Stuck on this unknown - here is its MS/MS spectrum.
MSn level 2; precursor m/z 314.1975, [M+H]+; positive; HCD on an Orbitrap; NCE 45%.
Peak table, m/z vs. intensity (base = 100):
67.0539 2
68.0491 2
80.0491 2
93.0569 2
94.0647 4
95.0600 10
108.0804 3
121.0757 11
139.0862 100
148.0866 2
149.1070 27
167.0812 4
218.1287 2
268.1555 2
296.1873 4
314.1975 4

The [M+H]+ assignment implies a neutral mass of 314.1975 - 1.0073 = 313.1902 Da.
5 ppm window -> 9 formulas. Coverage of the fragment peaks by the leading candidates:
C17H23N5O -0.1 ppm, 98%
C17H31NS2 +1.4 ppm, 8%
C14H24FN5O2 -3.8 ppm, 99%
Coverage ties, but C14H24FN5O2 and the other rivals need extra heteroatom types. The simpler C17H23N5O is right (-0.1 ppm; RDBE 9).
Interpreting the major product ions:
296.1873 C17H22N5+, loss of water (H2O)
149.1070 C9H13N2+, loss of C8H11N3O
121.0757 C7H9N2+, loss of C10H15N3O
95.0600 C5H7N2+, loss of C12H17N3O
94.0647 C6H8N+, loss of C11H16N4O
Correct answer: CN(C)c1ccnc(C(=O)N2CCCCC2c2ccnn2C)c1 with formula C17H23N5O
